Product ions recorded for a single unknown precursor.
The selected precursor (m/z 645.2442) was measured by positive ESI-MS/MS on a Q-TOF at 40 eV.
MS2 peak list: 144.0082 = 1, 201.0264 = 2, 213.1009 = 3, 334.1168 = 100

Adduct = [2M+Na]+
Formula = C17H17N3O3
Smiles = O=C(NCC(=O)N1CCCc2ccccc21)c1cccnc1O
